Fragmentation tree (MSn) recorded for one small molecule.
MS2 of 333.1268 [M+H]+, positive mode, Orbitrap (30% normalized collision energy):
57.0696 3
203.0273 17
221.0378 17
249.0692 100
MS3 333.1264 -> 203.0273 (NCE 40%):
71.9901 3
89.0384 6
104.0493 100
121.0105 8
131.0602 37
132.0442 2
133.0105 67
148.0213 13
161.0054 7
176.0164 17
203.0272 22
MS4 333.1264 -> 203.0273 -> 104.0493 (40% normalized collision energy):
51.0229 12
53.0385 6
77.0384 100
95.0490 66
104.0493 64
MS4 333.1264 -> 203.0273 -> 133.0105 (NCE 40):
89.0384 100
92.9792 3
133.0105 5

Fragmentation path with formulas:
C17H21N2O3S+ -(C7H14O2)-> C10H7N2OS+
Deduce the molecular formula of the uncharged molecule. C17H20N2O3S
SMILES: CCCCC(=O)Nc1nc(-c2ccccc2)c(C(=O)OCC)s1
